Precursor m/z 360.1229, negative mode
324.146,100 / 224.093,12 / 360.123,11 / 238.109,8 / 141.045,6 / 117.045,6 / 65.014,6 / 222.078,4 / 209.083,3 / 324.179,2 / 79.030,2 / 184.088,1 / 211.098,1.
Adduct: [M+Cl]-
Formula: C17H19N5O2
Groups: alcohol, benzene ring, pyrazole, pyrimidine
Smiles: Cc1nc(NCC2(O)CCOC2)c2cnn(-c3ccccc3)c2n1
Instrument: Orbitrap ID-X
Collision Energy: NCE 15/20/60 merged
